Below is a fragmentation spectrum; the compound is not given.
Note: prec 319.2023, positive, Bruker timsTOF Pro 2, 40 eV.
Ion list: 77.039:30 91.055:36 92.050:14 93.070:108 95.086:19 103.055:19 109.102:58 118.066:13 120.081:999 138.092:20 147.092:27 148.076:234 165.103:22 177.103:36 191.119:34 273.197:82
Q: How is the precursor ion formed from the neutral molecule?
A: [M+H]+
Q: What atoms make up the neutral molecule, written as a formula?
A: C18H26N2O3
Q: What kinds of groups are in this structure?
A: carboxylic acid, amide, pyridine, piperidine
Q: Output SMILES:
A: CC(C)c1ccc(C(=O)N2CCCC(C(C)(C)C(=O)O)C2)nc1
